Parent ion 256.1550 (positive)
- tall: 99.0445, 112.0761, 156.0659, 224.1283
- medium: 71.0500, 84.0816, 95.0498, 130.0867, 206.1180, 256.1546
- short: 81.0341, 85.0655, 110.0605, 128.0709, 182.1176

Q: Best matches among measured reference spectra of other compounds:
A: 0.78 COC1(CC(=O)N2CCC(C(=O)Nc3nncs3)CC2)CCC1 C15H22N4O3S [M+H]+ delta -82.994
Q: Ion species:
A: [M+H]+
Q: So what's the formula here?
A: C13H21NO4
Q: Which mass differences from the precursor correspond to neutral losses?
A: CH4O (methanol) to 224.1283
Q: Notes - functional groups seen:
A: carboxylic acid; amide; methoxy
Q: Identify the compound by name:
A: (1s,3s)-3-[2-(1-methoxycyclobutyl)-N-methylacetamido]cyclobutane-1-carboxylic acid
Q: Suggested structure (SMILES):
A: COC1(CC(=O)N(C)C2CC(C(=O)O)C2)CCC1
Q: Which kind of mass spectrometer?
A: Bruker timsTOF Pro 2
Q: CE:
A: 20/40/60 eV combined
Q: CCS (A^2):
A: 160.8
